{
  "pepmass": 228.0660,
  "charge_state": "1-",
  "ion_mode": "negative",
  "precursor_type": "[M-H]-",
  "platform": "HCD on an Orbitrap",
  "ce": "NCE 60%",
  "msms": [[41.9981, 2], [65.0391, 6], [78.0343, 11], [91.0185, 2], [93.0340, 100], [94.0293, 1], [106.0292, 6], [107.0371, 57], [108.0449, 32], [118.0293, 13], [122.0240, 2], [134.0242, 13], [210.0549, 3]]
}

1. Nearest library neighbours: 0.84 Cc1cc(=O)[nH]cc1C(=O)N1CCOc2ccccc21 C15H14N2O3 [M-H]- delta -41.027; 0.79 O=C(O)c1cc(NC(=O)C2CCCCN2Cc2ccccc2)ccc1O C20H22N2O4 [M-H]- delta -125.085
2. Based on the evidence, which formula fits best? C13H11NO3
3. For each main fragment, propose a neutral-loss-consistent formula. 108.0449 C6H6NO-; 107.0371 C6H5NO-; 93.0340 C6H5O-
4. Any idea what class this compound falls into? Anilides
5. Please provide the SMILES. O=C(Nc1ccc(O)cc1)c1ccccc1O
6. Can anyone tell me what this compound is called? osalmid
